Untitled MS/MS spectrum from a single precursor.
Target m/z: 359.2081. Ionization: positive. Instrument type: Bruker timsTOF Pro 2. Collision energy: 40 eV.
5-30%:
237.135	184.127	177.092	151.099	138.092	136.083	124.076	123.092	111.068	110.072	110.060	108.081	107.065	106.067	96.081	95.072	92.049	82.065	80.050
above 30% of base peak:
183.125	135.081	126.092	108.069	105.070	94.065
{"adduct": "[M+H]+", "neutral_mass": "358.2005", "precursor_ion": "C19H27N4O3+", "fragments": "237.135 C11H17N4O2+, 183.125 C8H15N4O+, 135.081 C9H11O+, 126.092 C7H12NO+, 108.069 C6H8N2+, 105.070 C8H9+, 94.065 C6H8N+, 82.065 C5H8N+", "formula": "C19H26N4O3", "rdbe": "9", "groups": "amide; methoxy; benzene ring; pyrrolidine", "smiles": "c1cc(C)c(C)c(OCCC(=O)N2CC(OC)C(c3cn(C)nn3)C2)c1"}
